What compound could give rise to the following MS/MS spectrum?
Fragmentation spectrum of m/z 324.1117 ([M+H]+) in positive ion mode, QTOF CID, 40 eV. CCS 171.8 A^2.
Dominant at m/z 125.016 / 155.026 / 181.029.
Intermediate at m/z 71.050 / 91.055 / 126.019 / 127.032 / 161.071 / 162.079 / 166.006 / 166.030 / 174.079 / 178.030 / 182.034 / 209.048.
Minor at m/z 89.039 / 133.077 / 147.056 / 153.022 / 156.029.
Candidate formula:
C15H18ClN3O3
Annotation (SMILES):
C(N)C1CCOC1c1nc(Cc2cc(Cl)ccc2OC)no1
